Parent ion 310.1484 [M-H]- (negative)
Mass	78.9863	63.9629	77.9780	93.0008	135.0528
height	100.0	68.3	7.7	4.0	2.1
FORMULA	C16H25NO3S
PRECURSOR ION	C16H24NO3S-
FRAGMENTS	93.0008 C2H5O2S-, 78.9863 CH3O2S-, 77.9780 CH2O2S-, 63.9629 O2S-
SMILES	Cc1cccc(C(C)(C)NC(=O)CS(=O)(=O)CC(C)C)c1
INSTRUMENT	Bruker timsTOF Pro 2
COLLISION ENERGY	60 eV
CCS	177.7
